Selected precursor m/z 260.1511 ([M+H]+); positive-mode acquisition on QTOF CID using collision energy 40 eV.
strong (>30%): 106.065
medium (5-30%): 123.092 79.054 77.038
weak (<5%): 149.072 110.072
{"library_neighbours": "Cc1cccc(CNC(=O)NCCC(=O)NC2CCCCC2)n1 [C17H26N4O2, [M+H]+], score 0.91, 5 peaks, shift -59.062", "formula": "C13H17N5O", "fragments": "123.092 C7H11N2+, 106.065 C7H8N+, 77.038 C6H5+", "name": "3-(1-ethyl-1H-pyrazol-4-yl)-1-[(3-methylpyridin-2-yl)methyl]urea", "smiles": "CCn1cc(NC(=O)NCc2ncccc2C)cn1"}
